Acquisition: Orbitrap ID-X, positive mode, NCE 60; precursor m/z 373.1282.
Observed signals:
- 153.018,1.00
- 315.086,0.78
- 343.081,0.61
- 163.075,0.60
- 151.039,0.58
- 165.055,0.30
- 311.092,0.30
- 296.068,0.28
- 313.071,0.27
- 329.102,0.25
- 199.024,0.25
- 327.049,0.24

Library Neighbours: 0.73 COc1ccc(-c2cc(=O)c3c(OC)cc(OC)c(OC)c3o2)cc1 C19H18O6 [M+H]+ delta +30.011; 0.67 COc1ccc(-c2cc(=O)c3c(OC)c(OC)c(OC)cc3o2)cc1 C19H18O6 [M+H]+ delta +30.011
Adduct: [M+H]+
Neutral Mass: 372.1209
Candidate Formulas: C20H20O7 (+0.1 ppm), C11H22F2N6O2S2 (-1.2 ppm), C15H21ClF4N2O2 (-5.0 ppm); 61 CHNOPSFCl formulas within 5 ppm
Formula: C20H20O7
Fragments: 343.081 C18H15O7+; 315.086 C17H15O6+; 153.018 C7H5O4+
Diagnostic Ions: 153.018 = flavonoid A-ring RDA ion (1,3A+)
Name: Sinensetin
Smiles: COc1ccc(-c2cc(=O)c3c(OC)c(OC)c(OC)cc3o2)cc1OC
Main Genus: Citrus
